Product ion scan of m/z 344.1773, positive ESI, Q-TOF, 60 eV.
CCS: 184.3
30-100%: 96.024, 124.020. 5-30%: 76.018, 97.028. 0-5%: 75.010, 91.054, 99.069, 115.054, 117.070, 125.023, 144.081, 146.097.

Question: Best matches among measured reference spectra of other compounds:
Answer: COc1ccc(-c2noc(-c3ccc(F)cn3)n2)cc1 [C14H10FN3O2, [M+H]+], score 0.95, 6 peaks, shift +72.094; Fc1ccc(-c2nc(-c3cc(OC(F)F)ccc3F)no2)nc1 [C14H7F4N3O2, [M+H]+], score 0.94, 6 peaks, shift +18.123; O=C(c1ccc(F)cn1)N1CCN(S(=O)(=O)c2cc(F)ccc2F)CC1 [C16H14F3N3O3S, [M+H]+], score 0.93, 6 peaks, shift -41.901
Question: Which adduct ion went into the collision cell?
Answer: [M+H]+
Question: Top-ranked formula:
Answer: C19H22FN3O2
Question: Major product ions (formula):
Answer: 124.020 C6H3FNO+; 96.024 C5H3FN+; 76.018 C5H2N+
Question: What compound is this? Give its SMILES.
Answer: CN(CC1OCCN(C)C1c1ccccc1)C(=O)c1cncc(F)c1
